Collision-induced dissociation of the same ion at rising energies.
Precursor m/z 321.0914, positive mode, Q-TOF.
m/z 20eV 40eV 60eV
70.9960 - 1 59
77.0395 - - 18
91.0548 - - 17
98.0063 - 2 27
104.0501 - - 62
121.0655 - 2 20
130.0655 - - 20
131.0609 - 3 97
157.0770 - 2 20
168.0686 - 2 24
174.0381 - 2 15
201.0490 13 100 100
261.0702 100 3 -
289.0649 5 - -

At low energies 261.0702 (C13H13N2O2S+) dominates the spectrum; 201.0490 (C11H9N2S+) does so at high energies.
1. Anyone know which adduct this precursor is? [M+H]+
2. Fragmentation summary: 261.0702 C13H13N2O2S+; 201.0490 C11H9N2S+; 130.0655 C9H8N+; 121.0655 C8H9O+; 104.0501 C7H6N+; 98.0063 C4H4NS+; 91.0548 C7H7+; 77.0395 C6H5+
3. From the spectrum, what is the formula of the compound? C15H16N2O4S
4. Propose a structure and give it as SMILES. c1(C(OC)C(=O)Nc2nc(CC(=O)OC)cs2)ccccc1
5. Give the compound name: methyl 2-[2-(2-methoxy-2-phenylacetamido)-1,3-thiazol-4-yl]acetate
